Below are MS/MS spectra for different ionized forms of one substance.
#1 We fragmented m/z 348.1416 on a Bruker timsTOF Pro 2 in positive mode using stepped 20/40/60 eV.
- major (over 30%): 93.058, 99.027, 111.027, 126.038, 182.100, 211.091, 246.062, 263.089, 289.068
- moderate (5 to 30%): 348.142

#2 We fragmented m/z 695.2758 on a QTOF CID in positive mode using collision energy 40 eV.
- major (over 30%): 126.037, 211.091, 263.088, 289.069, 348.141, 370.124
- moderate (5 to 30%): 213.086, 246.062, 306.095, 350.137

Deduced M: 347.1343 from 348.1416 as [M+H]+, 347.1343 from 695.2758 as [2M+H]+.
1. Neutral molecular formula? C14H25N3O3S2
2. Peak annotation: from the [M+H]+ precursor, 289.068 C11H17N2O3S2+; 263.089 C10H19N2O2S2+; 211.091 C10H15N2OS+; 126.038 C6H8NS+; 111.027 C6H7S+
3. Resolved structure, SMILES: CCN(CC)S(=O)(=O)c1ccc(CCNC(=O)NC(C)C)s1
